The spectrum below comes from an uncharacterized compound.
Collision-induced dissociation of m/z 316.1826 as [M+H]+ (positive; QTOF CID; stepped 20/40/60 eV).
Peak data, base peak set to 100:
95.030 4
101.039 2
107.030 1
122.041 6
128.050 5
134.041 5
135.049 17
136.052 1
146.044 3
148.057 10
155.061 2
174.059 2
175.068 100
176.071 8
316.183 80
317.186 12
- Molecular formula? C18H22FN3O
- Structure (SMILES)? Fc1ccccc1-n1ccc(CN2CCCC3(CCOC3)C2)n1
